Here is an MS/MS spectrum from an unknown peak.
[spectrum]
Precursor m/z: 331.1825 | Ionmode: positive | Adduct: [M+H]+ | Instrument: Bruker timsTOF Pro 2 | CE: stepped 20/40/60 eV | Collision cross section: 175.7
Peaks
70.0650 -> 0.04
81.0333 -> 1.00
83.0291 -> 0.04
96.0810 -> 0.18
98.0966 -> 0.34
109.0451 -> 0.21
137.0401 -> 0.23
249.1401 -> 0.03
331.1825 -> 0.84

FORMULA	C19H23FN2O2
NAME	5-fluoro-N-[(furan-2-yl)methyl]-2-methyl-N-(1-methylpiperidin-4-yl)benzamide
SMILES	C1CN(C)CCC1N(Cc1ccco1)C(=O)c1cc(F)ccc1C
